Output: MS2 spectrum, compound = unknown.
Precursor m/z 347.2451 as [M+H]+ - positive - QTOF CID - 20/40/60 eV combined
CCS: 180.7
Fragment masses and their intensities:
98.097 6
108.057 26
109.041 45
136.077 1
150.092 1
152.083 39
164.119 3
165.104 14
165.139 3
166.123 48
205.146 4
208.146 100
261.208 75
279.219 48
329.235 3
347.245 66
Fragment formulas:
261.208 C15H25N4+, 208.146 C11H18N3O+, 166.123 C10H16NO+
Which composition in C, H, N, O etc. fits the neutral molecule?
C19H30N4O2
Compound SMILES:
c1(C)cc(C(=O)N2CCN(C(=O)C3CC3)CC2(C)C)nn1C(C)CC
What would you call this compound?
1-[1-(butan-2-yl)-5-methyl-1H-pyrazole-3-carbonyl]-4-cyclopropanecarbonyl-2,2-dimethylpiperazine
